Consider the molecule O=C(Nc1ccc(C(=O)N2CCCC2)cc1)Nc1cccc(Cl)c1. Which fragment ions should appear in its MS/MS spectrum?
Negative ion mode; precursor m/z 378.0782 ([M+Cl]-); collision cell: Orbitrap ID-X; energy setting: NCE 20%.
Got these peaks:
strong (>30%): 189.103 342.101
medium (5-30%): 126.011
weak (<5%): 378.077
